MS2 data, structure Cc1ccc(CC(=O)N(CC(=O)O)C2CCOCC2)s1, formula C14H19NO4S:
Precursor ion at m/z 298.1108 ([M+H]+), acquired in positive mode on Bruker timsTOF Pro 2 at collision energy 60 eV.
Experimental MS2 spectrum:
123.0277, 3 <C7H7S+>
113.0212, 3
111.0266, 100 <C6H7S+>
78.0466, 13
77.0382, 24
67.0541, 12 <C5H7+>
